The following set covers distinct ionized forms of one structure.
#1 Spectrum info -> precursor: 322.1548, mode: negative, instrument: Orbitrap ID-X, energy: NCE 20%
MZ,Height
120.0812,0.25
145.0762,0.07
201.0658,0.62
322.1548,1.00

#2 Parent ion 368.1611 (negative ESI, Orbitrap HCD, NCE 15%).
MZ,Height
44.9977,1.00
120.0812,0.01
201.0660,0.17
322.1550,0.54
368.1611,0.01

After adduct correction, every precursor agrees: 323.1621 from 322.1548 as [M-H]-; 323.1629 from 368.1611 as [M+HCOO]-.
Q: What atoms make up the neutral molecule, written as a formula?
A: C19H21N3O2
Q: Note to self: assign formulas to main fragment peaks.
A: from the [M-H]- precursor, 201.0658 C11H9N2O2-; 145.0762 C9H9N2-; 120.0812 C8H10N-
Q: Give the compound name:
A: 1-(3,5-DIMETHYLPHENYL)-3-(2-OXO-1-PHENYLPYRROLIDIN-3-YL)UREA
Q: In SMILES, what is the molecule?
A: Cc1cc(C)cc(NC(=O)NC2CCN(c3ccccc3)C2=O)c1
